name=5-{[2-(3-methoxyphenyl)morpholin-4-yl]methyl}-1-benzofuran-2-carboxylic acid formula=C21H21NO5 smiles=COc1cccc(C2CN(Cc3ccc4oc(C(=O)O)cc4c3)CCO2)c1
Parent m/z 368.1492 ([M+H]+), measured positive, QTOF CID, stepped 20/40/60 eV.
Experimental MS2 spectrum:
77.0391 3 C6H5+
103.0546 2 C8H7+
131.0495 12 C9H7O+
157.0288 6 C10H5O2+
175.0393 100 C10H7O3+
368.1496 18 C21H22NO5+
CCS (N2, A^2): 197.8
